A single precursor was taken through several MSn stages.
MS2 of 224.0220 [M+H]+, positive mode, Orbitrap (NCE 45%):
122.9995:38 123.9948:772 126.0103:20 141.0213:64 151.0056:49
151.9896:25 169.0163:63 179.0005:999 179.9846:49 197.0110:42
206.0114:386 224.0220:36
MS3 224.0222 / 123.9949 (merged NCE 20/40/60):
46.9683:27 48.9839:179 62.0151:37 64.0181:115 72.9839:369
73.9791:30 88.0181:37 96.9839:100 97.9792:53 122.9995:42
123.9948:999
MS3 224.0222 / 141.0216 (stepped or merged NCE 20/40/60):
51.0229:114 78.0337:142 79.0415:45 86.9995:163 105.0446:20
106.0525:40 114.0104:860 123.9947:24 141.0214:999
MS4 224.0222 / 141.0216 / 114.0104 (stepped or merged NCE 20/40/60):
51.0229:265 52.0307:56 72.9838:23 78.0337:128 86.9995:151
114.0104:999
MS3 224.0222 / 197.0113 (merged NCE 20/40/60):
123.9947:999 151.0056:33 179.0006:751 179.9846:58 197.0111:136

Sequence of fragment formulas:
C9H7ClN3O2+, minus CHN gives C8H6ClN2O2+
1. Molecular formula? C9H6ClN3O2
2. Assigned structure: O=C(O)c1cc(Cl)ccc1-n1cncn1
3. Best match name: 5-CHLORO-2-(1H-1,2,4-TRIAZOL-1-YL)BENZOIC ACID
